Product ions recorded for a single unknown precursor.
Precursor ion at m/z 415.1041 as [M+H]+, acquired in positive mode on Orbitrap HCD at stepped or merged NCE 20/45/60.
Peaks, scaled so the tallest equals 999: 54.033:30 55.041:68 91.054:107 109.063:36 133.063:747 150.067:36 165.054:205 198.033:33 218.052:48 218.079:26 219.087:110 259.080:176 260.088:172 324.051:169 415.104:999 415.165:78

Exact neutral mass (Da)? 414.0962. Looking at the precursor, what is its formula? C20H17F2N4O2S+. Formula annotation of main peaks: 198.033 C7H8N3O2S+; 133.063 C7H7N3+; 91.054 C7H7+. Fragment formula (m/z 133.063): C7H7N3+. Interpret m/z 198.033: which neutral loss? C13H9F2N. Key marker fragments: 91.054 = benzyl/tropylium. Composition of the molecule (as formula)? C20H16F2N4O2S. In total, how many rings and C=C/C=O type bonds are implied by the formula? 14. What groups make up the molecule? aniline nitrogen; sulfonamide; benzene ring; pyridine; aryl fluoride. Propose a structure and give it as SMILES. n12cc(S(=O)(=O)N(Cc3ccccc3)c3cc(F)cc(F)c3)ccc1nnc2C.
